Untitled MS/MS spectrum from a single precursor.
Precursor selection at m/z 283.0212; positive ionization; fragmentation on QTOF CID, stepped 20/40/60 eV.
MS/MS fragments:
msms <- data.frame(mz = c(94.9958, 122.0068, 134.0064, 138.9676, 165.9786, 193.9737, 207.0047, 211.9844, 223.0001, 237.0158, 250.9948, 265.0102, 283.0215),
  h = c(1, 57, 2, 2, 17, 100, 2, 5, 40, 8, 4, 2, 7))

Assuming [M+H]+, subtracting the adduct gives 283.0212 - 1.0073 = 282.0139 Da for the neutral.
Only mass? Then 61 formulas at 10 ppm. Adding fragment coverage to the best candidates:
C11H10N2O3S2 +2.3 ppm, 76%
C8H6ClF3N4O2 +2.8 ppm, 66%
C7H6F3N4O3P +3.4 ppm, 73%
best_formula=C11H10N2O3S2 ppm_error=+2.3 rdbe=8
Formulas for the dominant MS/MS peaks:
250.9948 C10H7N2O2S2+, loss of methanol (CH4O)
237.0158 C10H9N2OS2+, loss of formic acid (or H2O + CO) (CH2O2)
223.0001 C9H7N2OS2+, loss of C2H4O2
193.9737 C8H4NOS2+, loss of C3H7NO2
165.9786 C7H4NS2+, loss of C4H7NO3
Everything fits COC(=O)CNC(=O)c1csc(-c2cccs2)n1, a C11H10N2O3S2 molecule.
